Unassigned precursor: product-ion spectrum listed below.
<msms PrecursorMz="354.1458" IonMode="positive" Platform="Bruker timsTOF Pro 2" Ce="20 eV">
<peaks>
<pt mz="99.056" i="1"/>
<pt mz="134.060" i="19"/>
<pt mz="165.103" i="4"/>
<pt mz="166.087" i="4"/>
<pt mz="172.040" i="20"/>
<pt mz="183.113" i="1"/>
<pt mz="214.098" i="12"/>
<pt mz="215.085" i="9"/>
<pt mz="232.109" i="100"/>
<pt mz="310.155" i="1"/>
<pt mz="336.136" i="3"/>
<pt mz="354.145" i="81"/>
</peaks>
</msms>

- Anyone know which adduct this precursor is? [M+H]+
- MONOISOTOPIC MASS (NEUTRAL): 353.1376
- Identify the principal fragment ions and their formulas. 336.136 C19H18N3O3+, 232.109 C12H14N3O2+, 214.098 C12H12N3O+, 172.040 C10H6NO2+, 166.087 C9H12NO2+, 165.103 C9H13N2O+, 134.060 C8H8NO+
- List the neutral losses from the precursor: H2O (water) to 336.136
- Predicted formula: C19H19N3O4
- Groups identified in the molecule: amide; lactam; benzene ring; piperazine; furan
- Deduced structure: c1(CCC(=O)N2CCNC(=O)C2Cc2nc3ccccc3o2)ccoc1
